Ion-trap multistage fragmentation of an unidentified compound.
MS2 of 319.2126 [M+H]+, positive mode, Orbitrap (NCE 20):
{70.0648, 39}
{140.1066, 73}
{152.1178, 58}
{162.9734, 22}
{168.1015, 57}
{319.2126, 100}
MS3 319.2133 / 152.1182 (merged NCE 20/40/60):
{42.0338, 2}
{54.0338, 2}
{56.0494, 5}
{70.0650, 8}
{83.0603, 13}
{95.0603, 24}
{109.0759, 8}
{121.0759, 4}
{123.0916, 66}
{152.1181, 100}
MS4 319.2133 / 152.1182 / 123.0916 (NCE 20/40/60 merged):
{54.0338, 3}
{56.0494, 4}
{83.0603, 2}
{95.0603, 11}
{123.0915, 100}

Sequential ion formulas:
C17H27N4O2+, minus C9H13NO2 gives C8H14N3+, minus CH3N gives C7H11N2+
FORMULA	C17H26N4O2
SMILES	c1(C2CCN(C(=O)C3CCCN3C(=O)CCC)C2)nccn1C
